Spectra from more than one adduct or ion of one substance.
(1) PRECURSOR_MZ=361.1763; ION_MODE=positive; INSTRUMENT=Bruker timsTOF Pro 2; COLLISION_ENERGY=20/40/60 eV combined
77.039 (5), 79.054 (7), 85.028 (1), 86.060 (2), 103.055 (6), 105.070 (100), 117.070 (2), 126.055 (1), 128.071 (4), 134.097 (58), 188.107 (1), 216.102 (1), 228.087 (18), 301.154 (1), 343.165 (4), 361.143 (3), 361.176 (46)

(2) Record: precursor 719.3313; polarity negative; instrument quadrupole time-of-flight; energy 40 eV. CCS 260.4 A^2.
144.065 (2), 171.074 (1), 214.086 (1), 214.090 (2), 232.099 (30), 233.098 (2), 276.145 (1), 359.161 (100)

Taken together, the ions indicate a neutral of 360.1690 from 361.1763 as [M+H]+, 360.1693 from 719.3313 as [2M-H]-.
{"formula": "C19H24N2O5", "fragments": "from the [2M-H]- precursor, 359.161 C19H23N2O5-", "smiles": "O=C(O)CC1CN(C(=O)C2CC(=O)N(CCc3ccccc3)C2)CCO1"}
